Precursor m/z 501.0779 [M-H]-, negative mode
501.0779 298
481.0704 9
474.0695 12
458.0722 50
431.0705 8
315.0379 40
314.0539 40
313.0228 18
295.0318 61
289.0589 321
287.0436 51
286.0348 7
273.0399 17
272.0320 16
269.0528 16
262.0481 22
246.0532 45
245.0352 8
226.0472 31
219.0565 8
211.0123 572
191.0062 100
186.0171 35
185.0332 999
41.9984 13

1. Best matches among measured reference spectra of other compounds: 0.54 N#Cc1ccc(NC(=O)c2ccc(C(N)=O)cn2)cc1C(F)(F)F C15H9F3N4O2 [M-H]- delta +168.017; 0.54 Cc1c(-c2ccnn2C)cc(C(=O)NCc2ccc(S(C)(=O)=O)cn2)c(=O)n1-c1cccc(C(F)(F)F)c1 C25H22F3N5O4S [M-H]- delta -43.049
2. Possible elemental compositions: C13H15ClF4N10O5 (0.0 ppm), C19H24ClN4O6PS (+1.8 ppm), C34H14O5 (+2.1 ppm), C24H12F6N4O2 (-2.5 ppm), C17H12F6N10S (-3.9 ppm); 287 CHNOPSFCl formulas within 5 ppm
3. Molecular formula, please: C24H12F6N4O2
4. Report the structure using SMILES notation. N#Cc1ccc(NC(=O)c2cccc(C(=O)Nc3ccc(C#N)c(C(F)(F)F)c3)c2)cc1C(F)(F)F
5. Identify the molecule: DJ-V-159
6. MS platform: Orbitrap ID-X
7. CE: 45% (normalized)
